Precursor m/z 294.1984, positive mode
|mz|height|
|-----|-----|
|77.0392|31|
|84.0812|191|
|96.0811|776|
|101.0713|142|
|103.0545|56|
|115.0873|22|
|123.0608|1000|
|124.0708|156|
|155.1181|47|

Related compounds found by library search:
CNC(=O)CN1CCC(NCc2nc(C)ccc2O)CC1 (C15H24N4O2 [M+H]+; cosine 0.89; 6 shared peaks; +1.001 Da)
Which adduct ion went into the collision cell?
[M+H]+
Chemical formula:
C16H24FN3O
Major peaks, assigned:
123.0608 C8H8F+; 96.0811 C6H10N+; 84.0812 C5H10N+
Give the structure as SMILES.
CNC(=O)CN1CCC(NCc2ccc(F)c(C)c2)CC1
Compound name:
2-(4-{[(4-fluoro-3-methylphenyl)methyl]amino}piperidin-1-yl)-N-methylacetamide
MS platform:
Bruker timsTOF Pro 2
Collision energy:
40 eV
CCS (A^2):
172.2
